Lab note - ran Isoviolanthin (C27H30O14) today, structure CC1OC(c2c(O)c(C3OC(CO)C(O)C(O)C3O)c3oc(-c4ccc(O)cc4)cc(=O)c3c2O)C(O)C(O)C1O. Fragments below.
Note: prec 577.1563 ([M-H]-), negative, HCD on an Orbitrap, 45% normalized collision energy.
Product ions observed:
+++ (over 30%) at m/z 383.0767 [C20H15O8-], 353.0660 [C19H13O7-].
++ (5 to 30%) at m/z 365.0664 [C20H13O7-], 395.0766 [C21H15O8-], 413.0876 [C21H17O9-], 457.1136 [C23H21O10-], 325.0712 [C18H13O6-], 439.1036 [C23H19O9-].
